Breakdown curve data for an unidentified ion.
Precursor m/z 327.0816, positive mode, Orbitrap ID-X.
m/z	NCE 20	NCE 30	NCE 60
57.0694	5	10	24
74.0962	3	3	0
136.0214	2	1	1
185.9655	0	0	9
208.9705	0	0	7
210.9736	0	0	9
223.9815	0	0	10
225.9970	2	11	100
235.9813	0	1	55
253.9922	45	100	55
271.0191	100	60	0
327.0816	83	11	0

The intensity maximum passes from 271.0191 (C9H12BrN4O+) at low energy to 225.9970 (C8H9BrN3+) at high energy.
adduct	[M+H]+
formula	C13H19BrN4O
smiles	CC(C)(C)NC(=O)C1CCN(c2ncc(Br)cn2)C1
